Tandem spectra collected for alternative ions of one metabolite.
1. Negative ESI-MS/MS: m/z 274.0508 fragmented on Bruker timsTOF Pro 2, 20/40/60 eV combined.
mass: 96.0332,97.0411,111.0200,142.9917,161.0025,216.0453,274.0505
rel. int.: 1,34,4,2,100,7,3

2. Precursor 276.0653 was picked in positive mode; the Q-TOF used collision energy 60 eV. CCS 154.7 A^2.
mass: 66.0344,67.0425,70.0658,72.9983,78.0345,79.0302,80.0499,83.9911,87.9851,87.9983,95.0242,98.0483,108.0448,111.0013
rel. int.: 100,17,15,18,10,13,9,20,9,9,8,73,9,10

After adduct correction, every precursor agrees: 275.0581 from 274.0508 as [M-H]-; 275.0580 from 276.0653 as [M+H]+.
formula	C9H13N3O5S
fragments	from the [M-H]- precursor, 216.0453 C7H10N3O3S-; 161.0025 C4H5N2O3S-; 97.0411 C4H5N2O-
smiles	C=CCN(CC(=O)O)S(=O)(=O)c1c(N)noc1C
